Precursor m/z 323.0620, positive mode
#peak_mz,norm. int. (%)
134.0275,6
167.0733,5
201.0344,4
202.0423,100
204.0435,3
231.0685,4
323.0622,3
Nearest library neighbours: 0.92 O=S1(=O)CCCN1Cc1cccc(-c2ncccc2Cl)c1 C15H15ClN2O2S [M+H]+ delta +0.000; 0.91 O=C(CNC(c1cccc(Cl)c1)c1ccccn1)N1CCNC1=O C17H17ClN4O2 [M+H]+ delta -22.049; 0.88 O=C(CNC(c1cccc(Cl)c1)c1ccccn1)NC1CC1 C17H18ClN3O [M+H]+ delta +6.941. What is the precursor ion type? [M+H]+. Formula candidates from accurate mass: C15H15ClN2O2S (+1.4 ppm), C11H16FN2O4PS (-1.6 ppm), C8H14F3N2O6P (+1.8 ppm), C12H13ClF2N2O4 (+4.8 ppm), C10H13ClF2N6S (-9.9 ppm); 97 CHNOPSFCl formulas within 10 ppm. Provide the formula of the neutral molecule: C15H15ClN2O2S. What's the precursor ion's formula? C15H16ClN2O2S+. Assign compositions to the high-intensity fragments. 231.0685 C13H12ClN2+, 202.0423 C12H9ClN+, 167.0733 C12H9N+, 134.0275 C4H8NO2S+. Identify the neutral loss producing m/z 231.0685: C2H4O2S. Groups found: sulfonamide, benzene ring, pyridine, aryl chloride. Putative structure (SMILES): O=S1(=O)CCCN1Cc1cccc(-c2cc(Cl)ccn2)c1. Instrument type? Bruker timsTOF Pro 2. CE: 40 eV. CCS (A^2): 167.7.
